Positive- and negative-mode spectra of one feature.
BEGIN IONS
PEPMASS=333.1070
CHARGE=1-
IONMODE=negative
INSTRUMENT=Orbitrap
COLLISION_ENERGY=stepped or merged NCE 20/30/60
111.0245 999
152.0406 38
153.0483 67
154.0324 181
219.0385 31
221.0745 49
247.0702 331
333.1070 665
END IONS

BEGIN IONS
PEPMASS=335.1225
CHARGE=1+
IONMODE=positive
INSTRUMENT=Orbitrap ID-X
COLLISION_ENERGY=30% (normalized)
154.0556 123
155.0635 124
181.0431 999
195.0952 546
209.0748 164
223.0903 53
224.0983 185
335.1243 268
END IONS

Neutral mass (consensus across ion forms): 334.1143 from 333.1070 as [M-H]-; 334.1152 from 335.1225 as [M+H]+
formula	C17H19FN2O2S
fragments	from the [M+H]+ precursor, 224.0983 C11H16N2OS+, 209.0748 C10H13N2OS+, 195.0952 C10H15N2S+, 181.0431 C8H9N2OS+, 155.0635 C7H11N2S+
smiles	c1(F)ccc(OC(CC)C(=O)Nc2nc3c(s2)CCCC3)cc1
name	2-(4-fluorophenoxy)-N-(4,5,6,7-tetrahydro-1,3-benzothiazol-2-yl)butanamide
